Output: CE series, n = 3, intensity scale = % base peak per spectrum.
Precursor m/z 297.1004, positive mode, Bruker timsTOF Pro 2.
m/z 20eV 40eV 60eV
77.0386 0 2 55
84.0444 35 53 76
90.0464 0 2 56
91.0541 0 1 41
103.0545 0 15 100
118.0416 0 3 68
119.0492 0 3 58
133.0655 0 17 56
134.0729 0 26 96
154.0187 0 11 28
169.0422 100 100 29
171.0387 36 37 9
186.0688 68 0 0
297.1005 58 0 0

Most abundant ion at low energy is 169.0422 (C9H10ClO+); at high energy it is 103.0545 (C8H7+).
adduct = [M+H]+
fragments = 186.0688 C9H13ClNO+; 169.0422 C9H10ClO+; 154.0187 C8H7ClO+; 133.0655 C9H9O+; 119.0492 C8H7O+; 103.0545 C8H7+; 91.0541 C7H7+; 90.0464 C7H6+
formula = C14H17ClN2O3
name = N-[2-(2-chloro-4-methoxyphenyl)ethyl]-5-oxopyrrolidine-2-carboxamide
smiles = COc1ccc(CCNC(=O)C2CCC(=O)N2)c(Cl)c1
